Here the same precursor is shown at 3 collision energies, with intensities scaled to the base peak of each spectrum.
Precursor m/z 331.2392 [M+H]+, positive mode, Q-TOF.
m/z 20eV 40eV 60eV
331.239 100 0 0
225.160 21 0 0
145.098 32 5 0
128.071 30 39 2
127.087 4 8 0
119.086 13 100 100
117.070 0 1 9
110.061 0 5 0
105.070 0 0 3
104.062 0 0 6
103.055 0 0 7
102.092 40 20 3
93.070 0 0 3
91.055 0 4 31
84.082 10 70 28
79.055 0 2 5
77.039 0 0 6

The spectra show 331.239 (C20H31N2O2+) as the strongest signal at low energy, with 119.086 (C9H11+) taking its place at high energy.
Top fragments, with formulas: 225.160 C12H21N2O2+; 145.098 C6H13N2O2+; 128.071 C6H10NO2+; 119.086 C9H11+; 102.092 C5H12NO+; 91.055 C7H7+; 84.082 C5H10N+
Molecular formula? C20H30N2O2
Can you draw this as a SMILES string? Cc1ccc(C2(CNC(=O)N3CCC(O)CC3)CCCC2)c(C)c1
